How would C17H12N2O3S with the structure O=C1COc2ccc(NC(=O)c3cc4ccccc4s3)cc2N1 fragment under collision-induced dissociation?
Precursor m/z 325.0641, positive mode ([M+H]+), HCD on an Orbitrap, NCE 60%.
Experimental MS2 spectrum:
strong (>30%): 161.0052 [C9H5OS+]
medium (5-30%): 105.0695 135.0258 [C8H7S+] 151.0208 163.0497 [C8H7N2O2+]
